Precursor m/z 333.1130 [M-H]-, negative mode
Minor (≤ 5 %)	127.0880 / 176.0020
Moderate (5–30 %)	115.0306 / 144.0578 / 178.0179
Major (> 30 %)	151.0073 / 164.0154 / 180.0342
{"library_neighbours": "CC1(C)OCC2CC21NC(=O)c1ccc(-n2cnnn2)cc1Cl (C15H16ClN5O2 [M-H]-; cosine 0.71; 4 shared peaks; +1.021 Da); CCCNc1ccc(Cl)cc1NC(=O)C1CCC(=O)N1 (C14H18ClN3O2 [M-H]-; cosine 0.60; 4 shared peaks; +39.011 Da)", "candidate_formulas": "C16H19ClN4O2 (+1.9 ppm), C14H24ClN2O3P (-3.1 ppm), C15H20F2O6 (-7.5 ppm), C10H24Cl2N4O4 (+8.4 ppm); 75 CHNOPSFCl formulas within 10 ppm", "formula": "C16H19ClN4O2", "smiles": "C=C(C)CC(NC(C)=O)C(=O)NCc1nc2cc(Cl)ccc2[nH]1", "instrument": "Bruker timsTOF Pro 2", "collision_energy": "60 eV", "ccs": "180.4"}
